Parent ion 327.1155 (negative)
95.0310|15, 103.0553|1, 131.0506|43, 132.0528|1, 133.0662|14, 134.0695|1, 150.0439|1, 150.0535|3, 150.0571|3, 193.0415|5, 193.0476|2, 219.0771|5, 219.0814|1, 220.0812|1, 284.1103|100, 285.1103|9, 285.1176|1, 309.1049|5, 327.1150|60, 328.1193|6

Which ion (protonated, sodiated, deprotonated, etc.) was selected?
[M-H]-
Molecular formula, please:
C18H17FN2O3
Which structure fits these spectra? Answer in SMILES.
NC(=O)C(NC(=O)C1OCCc2ccccc21)c1ccc(F)cc1
Which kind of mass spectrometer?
Bruker timsTOF Pro 2
CE:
20 eV
Collision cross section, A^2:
175.9
